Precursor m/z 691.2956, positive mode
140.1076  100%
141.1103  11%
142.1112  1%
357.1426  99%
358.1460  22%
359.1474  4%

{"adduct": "[2M+Na]+", "formula": "C17H22N2O5", "precursor_ion": "C34H44N4NaO10+", "fragments": "357.1426 C17H22N2NaO5+; 140.1076 C8H14NO+", "smiles": "c1(C(=O)OCCN2CCCCCC2=O)cccc(NC(=O)OC)c1", "instrument": "Bruker timsTOF Pro 2", "collision_energy": "stepped 20/40/60 eV", "ccs": "246.0"}
